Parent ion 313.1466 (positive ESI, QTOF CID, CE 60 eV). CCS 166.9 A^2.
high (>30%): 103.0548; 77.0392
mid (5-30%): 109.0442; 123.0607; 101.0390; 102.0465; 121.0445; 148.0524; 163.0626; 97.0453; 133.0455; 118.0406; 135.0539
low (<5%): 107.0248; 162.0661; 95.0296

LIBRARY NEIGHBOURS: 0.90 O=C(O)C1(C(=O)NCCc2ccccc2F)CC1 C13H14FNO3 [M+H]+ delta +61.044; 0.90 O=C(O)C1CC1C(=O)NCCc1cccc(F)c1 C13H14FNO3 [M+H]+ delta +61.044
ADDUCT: [M+H]+
FORMULA: C17H17FN4O
GROUPS: benzene ring; pyrimidine; aryl fluoride
SMILES: Cc1noc2ncnc(N(CCc3cccc(F)c3)C3CC3)c12
